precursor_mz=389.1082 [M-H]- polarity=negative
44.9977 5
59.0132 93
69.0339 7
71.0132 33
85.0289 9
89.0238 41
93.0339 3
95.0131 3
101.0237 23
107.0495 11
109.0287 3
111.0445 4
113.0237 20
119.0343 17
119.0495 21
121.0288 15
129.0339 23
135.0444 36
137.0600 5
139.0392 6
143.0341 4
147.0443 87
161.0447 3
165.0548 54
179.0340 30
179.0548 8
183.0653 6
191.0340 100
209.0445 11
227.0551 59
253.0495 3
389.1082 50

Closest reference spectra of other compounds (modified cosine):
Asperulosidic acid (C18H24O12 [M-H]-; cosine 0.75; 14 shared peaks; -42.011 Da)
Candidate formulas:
C13H26Cl2FN4O2P (+0.1 ppm), C13H19F5N4O2S (+1.5 ppm), C17H23FO7S (+1.6 ppm), C16H22O11 (-1.9 ppm), C13H28ClN2O5PS (+2.5 ppm); 77 CHNOPSFCl formulas within 5 ppm
Give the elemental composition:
C16H22O11
State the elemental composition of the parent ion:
C16H21O11-
Interpreted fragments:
227.0551 C10H11O6-, 191.0340 C10H7O4-, 165.0548 C9H9O3-, 147.0443 C9H7O2-, 135.0444 C8H7O2-, 89.0238 C3H5O3-, 71.0132 C3H3O2-, 59.0132 C2H3O2-
Signature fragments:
59.0132 = acetate or sugar cross-ring ion
Based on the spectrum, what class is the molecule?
Prenol lipids
To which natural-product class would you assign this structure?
Terpenoids; Monoterpenoids
Best-matching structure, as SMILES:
O=C(O)C1=COC(OC2OC(CO)C(O)C(O)C2O)C2C1C=CC2(O)CO
What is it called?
Monotropein
Which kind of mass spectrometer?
Orbitrap ID-X
Energy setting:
NCE 20/30/60 merged
